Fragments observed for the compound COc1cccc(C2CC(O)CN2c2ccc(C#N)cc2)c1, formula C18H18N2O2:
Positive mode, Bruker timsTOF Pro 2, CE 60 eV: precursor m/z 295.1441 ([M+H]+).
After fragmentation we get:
S above 30% of base peak: [115.055 [C9H7+] / 116.055 / 127.055 [C10H7+] / 144.057 [C10H8O+]]
M 5-30%: [77.039 [C6H5+] / 89.039 [C7H5+] / 91.055 [C7H7+] / 102.034 [C7H4N+] / 117.063 / 128.061 [C10H8+] / 131.060 [C8H7N2+] / 142.053 [C9H6N2+]]
